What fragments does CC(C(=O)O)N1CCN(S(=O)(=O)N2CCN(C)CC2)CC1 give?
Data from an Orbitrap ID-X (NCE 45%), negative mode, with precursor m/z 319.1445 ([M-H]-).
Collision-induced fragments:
# big peaks
63.9619 [O2S-], 64.9697 [HO2S-], 91.9806 [CH2NO2S-], 139.0870 [C7H11N2O-], 141.0664 [C6H9N2O2-], 275.1541 [C11H23N4O2S-]
# mid-size peaks
177.0695 [C6H13N2O2S-], 178.0648 [C5H12N3O2S-]
